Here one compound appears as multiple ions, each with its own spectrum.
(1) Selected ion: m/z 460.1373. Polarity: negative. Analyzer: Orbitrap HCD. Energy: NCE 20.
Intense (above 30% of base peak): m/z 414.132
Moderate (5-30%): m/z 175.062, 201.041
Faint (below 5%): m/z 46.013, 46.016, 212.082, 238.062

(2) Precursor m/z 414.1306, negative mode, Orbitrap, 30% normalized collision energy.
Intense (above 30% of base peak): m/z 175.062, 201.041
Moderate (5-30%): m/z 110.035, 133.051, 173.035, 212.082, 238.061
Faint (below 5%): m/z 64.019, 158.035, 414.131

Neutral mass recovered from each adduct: 415.1391 from 460.1373 as [M+HCOO]-; 415.1379 from 414.1306 as [M-H]-.
Determine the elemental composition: C21H17N7O3
Peak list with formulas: from the [M+HCOO]- precursor, 414.132 C21H16N7O3-, 201.041 C9H5N4O2-, 175.062 C8H7N4O-
Compound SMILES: Cc1c(C(=O)Nc2cccc(C(=O)Nc3ccncc3)c2)cnn1-c1ccc(=O)[nH]n1
